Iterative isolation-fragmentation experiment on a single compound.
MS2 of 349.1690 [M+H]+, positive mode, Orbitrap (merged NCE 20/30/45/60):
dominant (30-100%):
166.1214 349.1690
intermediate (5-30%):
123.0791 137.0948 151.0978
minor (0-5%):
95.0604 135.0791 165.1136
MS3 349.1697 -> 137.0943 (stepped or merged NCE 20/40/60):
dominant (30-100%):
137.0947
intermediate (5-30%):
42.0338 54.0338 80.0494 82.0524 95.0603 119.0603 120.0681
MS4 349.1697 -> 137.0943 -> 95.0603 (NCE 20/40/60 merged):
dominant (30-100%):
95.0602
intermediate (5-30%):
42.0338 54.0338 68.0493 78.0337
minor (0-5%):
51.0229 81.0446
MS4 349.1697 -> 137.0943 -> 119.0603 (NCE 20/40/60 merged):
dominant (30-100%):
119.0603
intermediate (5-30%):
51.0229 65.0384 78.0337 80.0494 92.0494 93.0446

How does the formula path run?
C17H25N4O2S+ -(C10H14NO2S)-> C7H11N3+ -(C2H4N)-> C5H7N2+
C17H25N4O2S+ -(C10H14NO2S)-> C7H11N3+ -(H4N)-> C7H7N2+
Formula: C17H24N4O2S
Smiles: O=S(=O)(Nc1c(C)nc(N(C)C)nc1C)c1cc(C)c(C)cc1C
